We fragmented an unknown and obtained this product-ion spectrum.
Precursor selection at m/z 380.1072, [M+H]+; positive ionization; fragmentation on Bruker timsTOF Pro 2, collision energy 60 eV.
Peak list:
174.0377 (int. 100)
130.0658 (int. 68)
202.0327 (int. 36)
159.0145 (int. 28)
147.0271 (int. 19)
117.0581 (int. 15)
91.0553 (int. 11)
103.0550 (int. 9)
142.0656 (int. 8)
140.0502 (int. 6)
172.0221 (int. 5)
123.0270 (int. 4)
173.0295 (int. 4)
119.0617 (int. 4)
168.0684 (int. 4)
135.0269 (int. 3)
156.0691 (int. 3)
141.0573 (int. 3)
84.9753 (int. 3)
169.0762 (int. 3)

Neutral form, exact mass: 379.0991. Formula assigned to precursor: C20H18N3O3S+. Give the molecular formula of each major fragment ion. 202.0327 C11H8NOS+, 174.0377 C10H8NS+, 172.0221 C10H6NS+, 159.0145 C9H5NS+, 130.0658 C9H8N+, 117.0581 C8H7N+, 103.0550 C8H7+, 91.0553 C7H7+. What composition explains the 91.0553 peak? C7H7+. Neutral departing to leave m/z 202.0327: C9H10N2O2. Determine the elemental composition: C20H17N3O3S. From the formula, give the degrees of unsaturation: 14. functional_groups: amide, carbamate, benzene ring, thiazole. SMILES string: Cc1ccc(-c2nc(C(=O)Nc3ccccc3N3CCOC3=O)cs2)cc1.
